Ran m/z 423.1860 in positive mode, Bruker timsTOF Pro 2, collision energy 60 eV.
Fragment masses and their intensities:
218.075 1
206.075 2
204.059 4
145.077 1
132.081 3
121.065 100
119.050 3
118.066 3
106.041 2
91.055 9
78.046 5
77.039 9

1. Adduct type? [M+H]+
2. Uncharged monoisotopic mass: 422.1776
3. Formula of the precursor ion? C23H27N4O2S+
4. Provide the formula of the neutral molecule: C23H26N4O2S
5. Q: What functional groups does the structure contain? amide; methoxy; thioether; benzene ring
6. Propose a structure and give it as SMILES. COc1ccc(CN(C(=O)CSc2nnc(-c3cccc(C)c3)n2C)C2CC2)cc1
